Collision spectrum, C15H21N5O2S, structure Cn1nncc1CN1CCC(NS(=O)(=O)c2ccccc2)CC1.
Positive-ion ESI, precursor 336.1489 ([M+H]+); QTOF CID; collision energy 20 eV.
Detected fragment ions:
```text
336.1492 : 44 "C15H22N5O2S+"
308.1434 : 40
253.1013 : 100 "C12H17N2O2S+"
210.0591 : 3 "C10H12NO2S+"
179.1298 : 2 "C9H15N4+"
151.1237 : 7
125.1079 : 4
84.0568 : 2 "C3H6N3+"
```
CCS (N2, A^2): 183.4
